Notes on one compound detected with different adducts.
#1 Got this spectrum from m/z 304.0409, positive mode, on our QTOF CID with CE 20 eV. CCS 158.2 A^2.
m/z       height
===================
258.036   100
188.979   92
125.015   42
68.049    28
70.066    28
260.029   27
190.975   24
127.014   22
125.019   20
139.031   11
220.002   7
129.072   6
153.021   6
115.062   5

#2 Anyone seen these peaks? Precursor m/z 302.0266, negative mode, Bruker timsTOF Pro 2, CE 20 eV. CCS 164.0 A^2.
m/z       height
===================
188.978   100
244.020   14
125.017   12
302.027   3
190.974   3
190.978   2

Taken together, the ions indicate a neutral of 303.0336 from 304.0409 as [M+H]+, 303.0339 from 302.0266 as [M-H]-.
1. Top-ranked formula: C12H14ClNO4S
2. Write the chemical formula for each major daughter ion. from the [M+H]+ precursor, 258.036 C11H13ClNO2S+, 188.979 C7H6ClO2S+, 125.015 C7H6Cl+, 70.066 C4H8N+, 68.049 C4H6N+
3. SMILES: C=CCN(CC(=O)O)S(=O)(=O)c1cc(Cl)ccc1C
4. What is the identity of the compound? 2-[N-(prop-2-en-1-yl)-5-chloro-2-methylbenzenesulfonamido]acetic acid
